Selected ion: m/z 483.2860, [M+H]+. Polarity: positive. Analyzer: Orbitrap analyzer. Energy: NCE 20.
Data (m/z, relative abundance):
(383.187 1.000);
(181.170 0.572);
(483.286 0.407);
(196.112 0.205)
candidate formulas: C29H34N6O (-1.4 ppm), C18H39FN8O4S (-2.4 ppm), C19H43N6O4PS (-3.5 ppm); 60 CHNOPSFCl formulas within 5 ppm
formula: C29H34N6O
fragments: 383.187 C24H23N4O+; 181.170 C11H21N2+
rdbe: 16
smiles: c1cccc(Oc2ccc(-c3cn(C4CCC(N5CCN(C)CC5)CC4)c4ncnc(N)c34)cc2)c1
